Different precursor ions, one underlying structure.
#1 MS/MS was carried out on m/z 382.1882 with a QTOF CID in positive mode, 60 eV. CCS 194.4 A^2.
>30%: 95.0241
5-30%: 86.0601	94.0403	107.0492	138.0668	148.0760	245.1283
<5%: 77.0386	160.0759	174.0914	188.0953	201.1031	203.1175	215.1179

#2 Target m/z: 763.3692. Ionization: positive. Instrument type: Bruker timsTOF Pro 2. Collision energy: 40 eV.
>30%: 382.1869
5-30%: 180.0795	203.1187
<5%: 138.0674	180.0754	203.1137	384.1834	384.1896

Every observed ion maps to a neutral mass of 381.1809 from 382.1882 as [M+H]+; 381.1810 from 763.3692 as [2M+H]+.
Which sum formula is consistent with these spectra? C20H23N5O3
Peak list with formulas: from the [2M+H]+ precursor, 382.1869 C20H24N5O3+; 203.1187 C12H15N2O+; 180.0795 C13H10N+; 180.0754 C8H10N3O2+
Connectivity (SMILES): COc1cccc(-n2nc(C)c(C3COCCN3C(=O)c3cc[nH]n3)c2C)c1
